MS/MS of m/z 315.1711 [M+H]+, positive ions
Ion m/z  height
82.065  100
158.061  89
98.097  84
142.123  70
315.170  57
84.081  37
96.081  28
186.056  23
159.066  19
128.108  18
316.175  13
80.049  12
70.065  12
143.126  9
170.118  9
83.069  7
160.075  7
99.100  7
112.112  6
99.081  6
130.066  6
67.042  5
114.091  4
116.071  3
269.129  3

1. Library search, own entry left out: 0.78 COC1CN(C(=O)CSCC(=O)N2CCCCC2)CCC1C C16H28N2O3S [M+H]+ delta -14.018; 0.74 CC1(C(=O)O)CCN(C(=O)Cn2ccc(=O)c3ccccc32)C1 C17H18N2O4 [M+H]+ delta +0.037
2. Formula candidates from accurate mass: C13H25F3N2OS (-0.5 ppm), C18H22N2O3 (+2.5 ppm), C16H24F2N2S (+3.2 ppm), C10H27ClN6OS (-5.5 ppm); 35 CHNOPSFCl formulas within 10 ppm
3. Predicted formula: C18H22N2O3
4. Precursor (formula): C18H23N2O3+
5. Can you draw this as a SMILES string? c1(=O)ccn(CC(=O)N2CCCC(OCC)C2)c2ccccc12
6. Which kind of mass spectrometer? Bruker timsTOF Pro 2
7. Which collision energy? 40 eV
8. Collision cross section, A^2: 172.6
